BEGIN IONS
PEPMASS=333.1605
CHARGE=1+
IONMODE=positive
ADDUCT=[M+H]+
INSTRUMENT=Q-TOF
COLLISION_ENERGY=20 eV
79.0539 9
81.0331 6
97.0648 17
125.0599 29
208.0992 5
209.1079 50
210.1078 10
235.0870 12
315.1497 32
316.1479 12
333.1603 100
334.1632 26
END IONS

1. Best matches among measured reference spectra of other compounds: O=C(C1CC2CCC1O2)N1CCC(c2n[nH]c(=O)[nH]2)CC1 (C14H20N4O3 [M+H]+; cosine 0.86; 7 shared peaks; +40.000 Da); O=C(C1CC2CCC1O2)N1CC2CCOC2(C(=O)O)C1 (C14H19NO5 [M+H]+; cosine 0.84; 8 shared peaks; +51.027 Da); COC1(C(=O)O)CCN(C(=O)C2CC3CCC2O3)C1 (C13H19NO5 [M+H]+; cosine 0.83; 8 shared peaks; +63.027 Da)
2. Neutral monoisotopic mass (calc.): 332.1525
3. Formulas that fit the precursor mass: C21H20N2O2 (+2.2 ppm), C13H21F5N2O2 (+2.7 ppm), C13H24N4O4S (+4.2 ppm), C16H26FO4P (-6.2 ppm), C8H22F2N8O2S (-6.7 ppm); 52 CHNOPSFCl formulas within 10 ppm
4. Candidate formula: C21H20N2O2
5. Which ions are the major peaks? 315.1497 C21H19N2O+; 235.0870 C15H11N2O+; 209.1079 C14H13N2+; 208.0992 C14H12N2+; 125.0599 C7H9O2+; 97.0648 C6H9O+; 81.0331 C5H5O+; 79.0539 C6H7+
6. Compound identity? rac-(1R,2S,4S)-N-(2-phenyl-1H-indol-3-yl)-7-oxabicyclo[2.2.1]heptane-2-carboxamide
7. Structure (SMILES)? O=C(Nc1c(-c2ccccc2)[nH]c2ccccc12)C1CC2CCC1O2
